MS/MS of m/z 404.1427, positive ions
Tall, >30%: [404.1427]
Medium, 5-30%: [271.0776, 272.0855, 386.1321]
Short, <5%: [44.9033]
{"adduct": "[M+H]+", "neutral_mass": "403.1354", "formula": "C23H21N3O2S", "precursor_ion": "C23H22N3O2S+", "fragments": "386.1321 C23H20N3OS+, 272.0855 C14H14N3OS+", "smiles": "COc1ccc2nc(N(Cc3ccncc3)C(=O)CCc3ccccc3)sc2c1", "instrument": "Orbitrap ID-X", "collision_energy": "20% (normalized)"}
